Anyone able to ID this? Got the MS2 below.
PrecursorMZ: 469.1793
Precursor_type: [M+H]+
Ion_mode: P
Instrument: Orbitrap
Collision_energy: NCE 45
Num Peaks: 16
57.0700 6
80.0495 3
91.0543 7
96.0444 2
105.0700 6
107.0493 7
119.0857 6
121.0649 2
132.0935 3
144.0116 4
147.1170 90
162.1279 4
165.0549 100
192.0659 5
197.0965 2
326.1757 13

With [M+H]+ as the ion type, we get M = 469.1793 - 1.0073 = 468.1720.
Formula: C25H28N2O5S, +0.3 ppm, RDBE 13 (one of 145 candidates at 5 ppm).
Here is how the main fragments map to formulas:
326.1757 C20H24NO3+, loss of C5H5NO2S
165.0549 C9H9O3+, loss of C16H20N2O2S
147.1170 C11H15+, loss of C14H14N2O5S
107.0493 C7H7O+, loss of C18H22N2O4S
91.0543 C7H7+, loss of C18H22N2O5S; benzyl/tropylium
Substructure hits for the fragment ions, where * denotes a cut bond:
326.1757 *N(Cc1ccc(C(C)(C)C)cc1)Cc1cccc(OCC(=O)O)c1
165.0549 *Cc1cccc(OCC(=O)O)c1
147.1170 *Cc1ccc(C(C)(C)C)cc1
Taken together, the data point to Evatanepag (C25H28N2O5S; c1ccc(S(=O)(=O)N(Cc2ccc(C(C)(C)C)cc2)Cc2cccc(OCC(=O)O)c2)cn1).
